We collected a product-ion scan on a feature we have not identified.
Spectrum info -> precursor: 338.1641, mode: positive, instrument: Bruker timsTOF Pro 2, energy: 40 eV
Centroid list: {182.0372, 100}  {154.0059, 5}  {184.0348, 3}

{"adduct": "[M+H]+", "formula": "C17H24ClN3O2", "smiles": "CNCC1CCCN(C(=O)CN2CCOc3ccc(Cl)cc32)C1"}
